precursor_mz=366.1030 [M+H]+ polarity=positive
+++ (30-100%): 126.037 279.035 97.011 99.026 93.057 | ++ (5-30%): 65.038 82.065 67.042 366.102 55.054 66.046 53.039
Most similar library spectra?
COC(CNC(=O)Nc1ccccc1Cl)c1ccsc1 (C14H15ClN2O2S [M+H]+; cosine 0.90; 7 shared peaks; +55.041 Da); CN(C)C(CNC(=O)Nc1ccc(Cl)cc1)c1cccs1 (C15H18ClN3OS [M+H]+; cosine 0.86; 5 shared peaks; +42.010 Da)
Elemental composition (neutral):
C17H20ClN3O2S
Which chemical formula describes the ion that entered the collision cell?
C17H21ClN3O2S+
Resolved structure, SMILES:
O=C(NCC(c1cccs1)N1CCOCC1)Nc1cccc(Cl)c1
Which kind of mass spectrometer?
Orbitrap ID-X, MSn scans merged into one pseudo-MS2
Which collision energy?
stepped or merged NCE 20/30/40/60
